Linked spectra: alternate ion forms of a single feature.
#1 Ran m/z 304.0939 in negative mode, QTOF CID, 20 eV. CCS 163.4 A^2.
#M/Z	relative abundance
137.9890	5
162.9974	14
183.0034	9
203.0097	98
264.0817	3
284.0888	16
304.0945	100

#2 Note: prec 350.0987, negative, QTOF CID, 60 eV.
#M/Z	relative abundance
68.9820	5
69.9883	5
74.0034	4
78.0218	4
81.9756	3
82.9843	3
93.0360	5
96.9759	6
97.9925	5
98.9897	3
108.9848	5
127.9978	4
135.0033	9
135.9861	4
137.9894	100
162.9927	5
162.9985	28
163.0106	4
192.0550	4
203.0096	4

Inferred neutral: 305.1012 from 304.0939 as [M-H]-, 305.1005 from 350.0987 as [M+HCOO]-
{"formula": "C12H17F2N3O2S", "fragments": "from the [M-H]- precursor, 284.0888 C12H15FN3O2S-, 203.0097 C7H5F2N2OS-, 183.0034 C7H4FN2OS-, 162.9974 C7H3N2OS-, 137.9890 C5H2N2OS-", "smiles": "O=C(Cc1csc(NCC(F)F)n1)N1CCCC(O)C1"}
